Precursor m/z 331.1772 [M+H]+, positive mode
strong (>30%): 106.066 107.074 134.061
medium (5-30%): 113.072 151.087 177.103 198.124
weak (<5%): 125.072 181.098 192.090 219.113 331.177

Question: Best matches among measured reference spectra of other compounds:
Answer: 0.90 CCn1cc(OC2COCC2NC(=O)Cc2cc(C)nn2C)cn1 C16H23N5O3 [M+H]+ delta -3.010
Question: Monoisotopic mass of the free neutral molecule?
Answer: 330.1692
Question: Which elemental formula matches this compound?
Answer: C17H22N4O3
Question: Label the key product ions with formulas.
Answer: 177.103 C10H13N2O+; 151.087 C8H11N2O+; 134.061 C8H8NO+; 107.074 C7H9N+; 106.066 C7H8N+
Question: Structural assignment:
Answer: CCn1cc(OC2COCC2NC(=O)Cc2cccnc2C)cn1
Question: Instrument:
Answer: Bruker timsTOF Pro 2
Question: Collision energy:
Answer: 40 eV
Question: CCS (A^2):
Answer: 177.9
